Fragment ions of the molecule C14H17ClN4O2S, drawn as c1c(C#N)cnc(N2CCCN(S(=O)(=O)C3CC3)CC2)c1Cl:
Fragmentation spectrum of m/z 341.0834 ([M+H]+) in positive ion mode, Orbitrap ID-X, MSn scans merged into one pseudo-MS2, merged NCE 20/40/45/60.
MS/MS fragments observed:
<pre>
[341.0831,100.0%] "C14H18ClN4O2S+"
[194.0478,22.0%] "C9H9ClN3+"
[193.0858,20.8%]
[180.0322,51.8%] "C8H7ClN3+"
[166.0166,21.2%] "C7H5ClN3+"
[165.0909,5.7%]
[155.0005,6.5%]
[153.0213,7.5%] "C7H6ClN2+"
[109.9791,6.3%] "C5HClN+"
[83.0726,23.3%] "C5H9N+"
[82.0648,13.0%] "C5H8N+"
[68.0492,6.8%] "C4H6N+"
</pre>
